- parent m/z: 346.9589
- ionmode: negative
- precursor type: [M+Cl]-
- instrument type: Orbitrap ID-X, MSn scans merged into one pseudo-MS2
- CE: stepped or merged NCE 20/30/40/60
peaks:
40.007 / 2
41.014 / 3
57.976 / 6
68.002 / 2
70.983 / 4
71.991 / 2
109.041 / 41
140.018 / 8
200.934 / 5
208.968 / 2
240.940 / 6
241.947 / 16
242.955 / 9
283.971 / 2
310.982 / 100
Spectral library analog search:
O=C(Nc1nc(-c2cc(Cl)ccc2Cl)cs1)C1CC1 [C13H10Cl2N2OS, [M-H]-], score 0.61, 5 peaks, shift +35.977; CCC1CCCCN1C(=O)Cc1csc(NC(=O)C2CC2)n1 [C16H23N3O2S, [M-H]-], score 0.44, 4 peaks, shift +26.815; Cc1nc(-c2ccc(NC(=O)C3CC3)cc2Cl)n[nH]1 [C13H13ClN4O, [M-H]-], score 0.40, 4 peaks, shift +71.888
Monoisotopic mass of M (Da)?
311.9891
So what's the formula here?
C13H10Cl2N2OS
Any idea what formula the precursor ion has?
C13H10Cl3N2OS-
Give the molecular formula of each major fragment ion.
310.982 C13H9Cl2N2OS-, 242.955 C9H5Cl2N2S-, 241.947 C9H4Cl2N2S-, 240.940 C9H3Cl2N2S-
Canonical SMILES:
O=C(Nc1nc(-c2ccc(Cl)c(Cl)c2)cs1)C1CC1
